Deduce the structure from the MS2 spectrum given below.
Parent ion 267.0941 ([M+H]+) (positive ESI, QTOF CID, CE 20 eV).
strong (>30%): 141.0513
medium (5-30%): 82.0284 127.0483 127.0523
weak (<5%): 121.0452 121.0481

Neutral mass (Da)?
266.0867
Precursor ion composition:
C13H13F2N2O2+
What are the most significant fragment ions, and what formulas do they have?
141.0513 C8H7F2+, 121.0452 C8H6F+, 82.0284 C4H4NO+
Deduce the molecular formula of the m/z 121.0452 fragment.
C8H6F+
Which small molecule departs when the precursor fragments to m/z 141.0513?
C5H6N2O2
Anyone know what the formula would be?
C13H12F2N2O2
Total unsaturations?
8
What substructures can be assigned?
amide; benzene ring; aryl fluoride
What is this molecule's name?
N-[1-(2,4-difluorophenyl)ethyl]-3-methyl-1,2-oxazole-5-carboxamide
Structure, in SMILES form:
Cc1cc(C(=O)NC(C)c2ccc(F)cc2F)on1
